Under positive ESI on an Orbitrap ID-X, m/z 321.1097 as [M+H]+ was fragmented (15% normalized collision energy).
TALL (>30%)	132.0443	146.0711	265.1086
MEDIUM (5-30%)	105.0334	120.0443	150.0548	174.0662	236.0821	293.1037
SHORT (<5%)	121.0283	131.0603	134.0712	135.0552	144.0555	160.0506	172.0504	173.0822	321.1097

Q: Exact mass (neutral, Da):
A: 320.1022
Q: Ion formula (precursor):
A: C16H13N6O2+
Q: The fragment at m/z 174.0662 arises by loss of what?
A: C7H5N3O
Q: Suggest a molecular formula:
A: C16H12N6O2
Q: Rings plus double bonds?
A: 14
Q: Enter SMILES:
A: c1cccc2c(=O)n(CC(=O)Nc3nc4ccccc4[nH]3)nnc12
